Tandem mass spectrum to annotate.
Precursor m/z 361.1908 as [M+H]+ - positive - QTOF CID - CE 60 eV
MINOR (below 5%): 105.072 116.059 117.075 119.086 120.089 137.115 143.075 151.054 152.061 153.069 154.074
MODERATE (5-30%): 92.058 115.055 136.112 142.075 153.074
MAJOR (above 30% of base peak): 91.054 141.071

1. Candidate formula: C23H24N2O2
2. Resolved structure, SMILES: O=C(CNC(=O)Cc1cccc2ccccc12)NCCCc1ccccc1
